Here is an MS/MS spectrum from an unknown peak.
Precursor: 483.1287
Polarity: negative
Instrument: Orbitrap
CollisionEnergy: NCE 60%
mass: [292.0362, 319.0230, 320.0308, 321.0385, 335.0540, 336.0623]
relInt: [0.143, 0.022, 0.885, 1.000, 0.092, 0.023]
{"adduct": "[M-H]-", "formula": "C25H24O10", "smiles": "c12cc(O)c(OC3OC(CO)C(O)C3O)cc1c1c(OC)cc(-c3ccc(O)cc3)c(OC)c1o2"}
